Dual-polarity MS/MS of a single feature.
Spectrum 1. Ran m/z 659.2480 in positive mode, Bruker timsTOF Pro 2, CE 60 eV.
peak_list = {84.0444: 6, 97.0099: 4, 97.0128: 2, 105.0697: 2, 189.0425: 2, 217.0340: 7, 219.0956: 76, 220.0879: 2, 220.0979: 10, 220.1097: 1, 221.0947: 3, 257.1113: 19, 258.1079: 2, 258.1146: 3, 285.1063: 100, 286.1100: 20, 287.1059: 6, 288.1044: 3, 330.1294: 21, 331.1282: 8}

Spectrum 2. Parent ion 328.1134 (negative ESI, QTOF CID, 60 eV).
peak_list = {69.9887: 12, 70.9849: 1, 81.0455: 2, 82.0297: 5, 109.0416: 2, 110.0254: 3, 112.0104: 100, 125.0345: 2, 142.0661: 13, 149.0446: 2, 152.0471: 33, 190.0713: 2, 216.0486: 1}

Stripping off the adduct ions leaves 329.1204 from 659.2480 as [2M+H]+; 329.1207 from 328.1134 as [M-H]-.
- Elemental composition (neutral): C17H19N3O2S
- Product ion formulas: from the [2M+H]+ precursor, 285.1063 C16H17N2OS+, 257.1113 C15H17N2S+, 219.0956 C12H15N2S+, 97.0099 C5H5S+, 84.0444 C4H6NO+
- SMILES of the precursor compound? O=C1CCC(C(=O)Nc2nc(C)c(Cc3cccc(C)c3)s2)N1
